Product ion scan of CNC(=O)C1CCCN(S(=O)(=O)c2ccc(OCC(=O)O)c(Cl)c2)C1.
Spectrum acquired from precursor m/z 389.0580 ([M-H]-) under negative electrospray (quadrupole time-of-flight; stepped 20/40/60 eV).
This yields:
331.0529 100 C13H16ClN2O4S-
125.9879 15
141.9827 13
189.9495 11 C6H3ClO3S-
389.0565 6 C15H18ClN2O6S-
CCS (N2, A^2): 176.9
